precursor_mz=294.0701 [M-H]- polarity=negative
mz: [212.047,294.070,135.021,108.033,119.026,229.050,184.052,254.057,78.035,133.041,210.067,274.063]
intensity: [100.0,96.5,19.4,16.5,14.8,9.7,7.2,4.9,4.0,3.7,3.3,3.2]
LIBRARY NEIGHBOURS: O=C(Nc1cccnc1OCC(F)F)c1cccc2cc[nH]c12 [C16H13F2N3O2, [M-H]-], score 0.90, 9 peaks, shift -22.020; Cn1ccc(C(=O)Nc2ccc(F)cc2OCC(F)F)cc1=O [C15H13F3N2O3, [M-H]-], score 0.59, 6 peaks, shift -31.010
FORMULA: C13H11F2N3O3
PRECURSOR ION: C13H10F2N3O3-
SMILES: Oc1cccnc1C(=O)Nc1cccnc1OCC(F)F
INSTRUMENT: Bruker timsTOF Pro 2
COLLISION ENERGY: stepped 20/40/60 eV
CCS: 160.5
